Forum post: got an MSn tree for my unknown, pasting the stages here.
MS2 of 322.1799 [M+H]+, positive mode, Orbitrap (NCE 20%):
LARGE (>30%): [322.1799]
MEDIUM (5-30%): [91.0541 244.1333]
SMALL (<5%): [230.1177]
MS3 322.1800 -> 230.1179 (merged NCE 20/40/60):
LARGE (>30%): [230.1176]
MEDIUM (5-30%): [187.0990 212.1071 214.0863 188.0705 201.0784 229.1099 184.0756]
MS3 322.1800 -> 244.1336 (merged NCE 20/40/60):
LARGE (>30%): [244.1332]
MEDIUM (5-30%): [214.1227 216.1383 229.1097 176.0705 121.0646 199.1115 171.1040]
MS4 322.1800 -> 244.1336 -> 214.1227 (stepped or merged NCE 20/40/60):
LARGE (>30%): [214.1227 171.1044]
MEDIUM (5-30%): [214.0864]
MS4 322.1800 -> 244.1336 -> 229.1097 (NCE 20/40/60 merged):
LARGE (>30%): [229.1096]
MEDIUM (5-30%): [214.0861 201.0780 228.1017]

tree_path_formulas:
C21H24NO2+ -(C7H8)-> C14H16NO2+
C21H24NO2+ -(C6H6)-> C15H18NO2+ -(CH2O)-> C14H16NO+
C21H24NO2+ -(C6H6)-> C15H18NO2+ -(CH3)-> C14H15NO2+
{"formula": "C21H23NO2", "smiles": "COc1ccc2c(c1)C(=O)N(Cc1ccccc1)C1CCCCC21"}
